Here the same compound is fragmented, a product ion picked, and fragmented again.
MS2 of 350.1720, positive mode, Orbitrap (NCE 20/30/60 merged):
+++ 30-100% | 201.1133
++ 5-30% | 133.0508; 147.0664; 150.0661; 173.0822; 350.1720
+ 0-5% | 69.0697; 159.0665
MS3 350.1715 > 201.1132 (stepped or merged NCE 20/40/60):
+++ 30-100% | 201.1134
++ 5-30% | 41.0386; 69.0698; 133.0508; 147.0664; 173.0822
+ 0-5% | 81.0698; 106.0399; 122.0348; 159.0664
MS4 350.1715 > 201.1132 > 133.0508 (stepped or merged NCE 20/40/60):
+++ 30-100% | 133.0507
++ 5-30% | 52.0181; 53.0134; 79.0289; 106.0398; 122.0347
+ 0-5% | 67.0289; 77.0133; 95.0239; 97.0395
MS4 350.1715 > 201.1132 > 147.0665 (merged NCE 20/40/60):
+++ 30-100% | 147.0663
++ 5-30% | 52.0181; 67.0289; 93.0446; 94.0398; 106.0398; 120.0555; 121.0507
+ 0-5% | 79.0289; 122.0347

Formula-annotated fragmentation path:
C18H20N7O+ -(C7H7N3O)-> C11H13N4+ -(C5H8)-> C6H5N4+
C18H20N7O+ -(C7H7N3O)-> C11H13N4+ -(C4H6)-> C7H7N4+
{"adduct": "[M+H]+", "formula": "C18H19N7O", "smiles": "Cc1cn2nc(OCC3CCN(c4nccc(C#N)n4)CC3)ccc2n1"}
